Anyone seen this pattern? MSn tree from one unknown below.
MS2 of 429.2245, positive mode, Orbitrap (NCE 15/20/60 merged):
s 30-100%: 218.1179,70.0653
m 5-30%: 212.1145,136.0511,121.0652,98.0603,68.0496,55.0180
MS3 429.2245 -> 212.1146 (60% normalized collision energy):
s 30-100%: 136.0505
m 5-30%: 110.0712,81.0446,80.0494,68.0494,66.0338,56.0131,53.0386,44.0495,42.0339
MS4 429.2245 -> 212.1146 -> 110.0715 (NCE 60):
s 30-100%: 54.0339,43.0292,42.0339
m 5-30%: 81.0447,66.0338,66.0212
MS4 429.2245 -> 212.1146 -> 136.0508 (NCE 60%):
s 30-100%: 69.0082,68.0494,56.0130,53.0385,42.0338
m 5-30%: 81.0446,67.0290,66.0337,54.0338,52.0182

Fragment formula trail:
C21H29N6O4+ -(C13H15NO2)-> C8H14N5O2+ -(C3H6N2O2)-> C5H8N3+
C21H29N6O4+ -(C13H15NO2)-> C8H14N5O2+ -(C2H8N2O)-> C6H6N3O+
{"adduct": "[M+H]+", "formula": "C21H28N6O4", "smiles": "CNC(=O)Cn1nc(NC(=O)NC(C)c2ccc(OCC(=O)NC3CC3)cc2)cc1C"}
